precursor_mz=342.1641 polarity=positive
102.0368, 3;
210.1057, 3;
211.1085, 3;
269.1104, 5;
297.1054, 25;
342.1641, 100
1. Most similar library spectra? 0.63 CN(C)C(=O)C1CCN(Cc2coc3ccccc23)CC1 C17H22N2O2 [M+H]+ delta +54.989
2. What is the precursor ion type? [M+H]+
3. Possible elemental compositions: C19H23N3OS (+1.9 ppm), C17H28NO2PS (-3.0 ppm), C24H20FN (-3.4 ppm), C17H25FNO3P (+3.6 ppm); 19 CHNOPSFCl formulas within 5 ppm
4. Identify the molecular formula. C19H23N3OS
5. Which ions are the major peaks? 297.1054 C17H17N2OS+, 269.1104 C16H17N2S+, 210.1057 C10H16N3S+, 102.0368 C4H8NS+
6. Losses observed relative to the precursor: C2H7N (dimethylamine or ethylamine) to 297.1054
7. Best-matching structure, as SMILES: CN(C)C(=O)CSc1nc(-c2cccc(C)c2)nc2c1CCCC2
8. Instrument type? Orbitrap ID-X
9. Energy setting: 20% (normalized)
